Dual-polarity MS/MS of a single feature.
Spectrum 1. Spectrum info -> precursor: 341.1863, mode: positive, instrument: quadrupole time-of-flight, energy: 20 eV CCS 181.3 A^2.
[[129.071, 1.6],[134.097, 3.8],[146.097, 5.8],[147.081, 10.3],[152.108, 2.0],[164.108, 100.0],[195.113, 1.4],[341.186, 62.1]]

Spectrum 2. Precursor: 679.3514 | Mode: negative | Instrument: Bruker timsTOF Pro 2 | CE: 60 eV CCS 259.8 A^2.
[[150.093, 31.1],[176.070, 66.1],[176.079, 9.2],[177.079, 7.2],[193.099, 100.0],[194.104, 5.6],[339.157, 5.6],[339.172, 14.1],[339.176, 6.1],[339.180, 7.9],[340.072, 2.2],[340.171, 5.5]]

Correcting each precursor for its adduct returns 340.1790 from 341.1863 as [M+H]+, 340.1793 from 679.3514 as [2M-H]-.
- Chemical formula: C20H24N2O3
- Key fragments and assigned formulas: from the [2M-H]- precursor, 339.172 C20H23N2O3-; 193.099 C10H13N2O2-; 176.070 C10H10NO2-; 150.093 C9H12NO-
- Please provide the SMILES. O=C(NCCCc1ccc(O)cc1)NC1CCOC1c1ccccc1
